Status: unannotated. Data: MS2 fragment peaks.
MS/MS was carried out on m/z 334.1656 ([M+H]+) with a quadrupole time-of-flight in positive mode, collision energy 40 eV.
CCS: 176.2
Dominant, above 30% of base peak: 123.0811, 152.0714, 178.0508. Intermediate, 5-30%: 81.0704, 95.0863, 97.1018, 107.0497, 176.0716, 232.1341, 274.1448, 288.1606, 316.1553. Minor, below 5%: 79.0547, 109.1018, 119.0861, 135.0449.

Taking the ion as [M+H]+, the neutral mass is 334.1656 - 1.0073 = 333.1583 Da.
For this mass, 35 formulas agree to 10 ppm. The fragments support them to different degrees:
C11H23N7O3S 0.0 ppm, 87%
C18H23NO5 +2.1 ppm, 100%
C16H25F2NO2S +2.8 ppm, 97%
Assigned: C18H23NO5; ppm error +2.1; rings + double bonds 8.
Annotated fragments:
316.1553 C18H22NO4+, loss of water (H2O)
288.1606 C17H22NO3+, loss of formic acid (or H2O + CO) (CH2O2)
274.1448 C16H20NO3+, loss of acetic acid (C2H4O2)
178.0508 C9H8NO3+, loss of C9H16O2
152.0714 C8H10NO2+, loss of C10H14O3
123.0811 C8H11O+, loss of C10H13NO4
95.0863 C7H11+, loss of C11H13NO5
Substructures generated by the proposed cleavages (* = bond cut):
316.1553 *C(=O)CC1(CC(=O)Nc2cccc3c2OCCO3)CCCCC1
288.1606 *CC1(CC(=O)Nc2cccc3c2OCCO3)CCCCC1
274.1448 *C1(CC(=O)Nc2cccc3c2OCCO3)CCCCC1
178.0508 *C(=O)Nc1cccc2c1OCCO2
Assigned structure O=C(O)CC1(CC(=O)Nc2cccc3c2OCCO3)CCCCC1; molecular formula C18H23NO5.
